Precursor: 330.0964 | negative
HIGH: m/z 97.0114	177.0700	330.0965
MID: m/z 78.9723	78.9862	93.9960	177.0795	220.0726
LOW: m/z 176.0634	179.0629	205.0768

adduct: [M-H]-
neutral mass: 331.1024
formula: C13H21N3O3S2
precursor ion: C13H20N3O3S2-
smiles: Cc1ccsc1CNC(=O)NC1CCCN(S(C)(=O)=O)C1
name: 1-(1-methanesulfonylpiperidin-3-yl)-3-[(3-methylthiophen-2-yl)methyl]urea
instrument: Bruker timsTOF Pro 2
collision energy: 20/40/60 eV combined
ccs: 176.5
